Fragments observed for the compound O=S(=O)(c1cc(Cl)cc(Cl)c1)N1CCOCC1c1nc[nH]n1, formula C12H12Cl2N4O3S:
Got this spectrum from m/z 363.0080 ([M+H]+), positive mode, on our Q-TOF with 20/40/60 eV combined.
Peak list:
strong (>30%): 363.009 84.045 293.976
medium (5-30%): 144.961 70.041
weak (<5%): 172.967 208.923 108.985 279.961
Collision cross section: 177.5
